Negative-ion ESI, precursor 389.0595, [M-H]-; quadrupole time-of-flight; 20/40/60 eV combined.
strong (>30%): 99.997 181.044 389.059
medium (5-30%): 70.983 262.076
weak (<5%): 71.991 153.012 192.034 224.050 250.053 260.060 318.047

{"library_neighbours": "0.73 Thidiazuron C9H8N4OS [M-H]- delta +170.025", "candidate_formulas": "C16H15ClN6O2S (+0.5 ppm), C19H13F3N2O2S (+4.6 ppm), C19H19O5PS (-5.9 ppm), C10H15Cl2F3N8O (-7.7 ppm), C19H11ClN6O2 (+9.2 ppm); 213 CHNOPSFCl formulas within 10 ppm", "formula": "C16H15ClN6O2S", "rdbe": "12", "smiles": "O=C(Nc1cnns1)N1CCCC(c2nc(-c3ccc(Cl)cc3)no2)C1"}
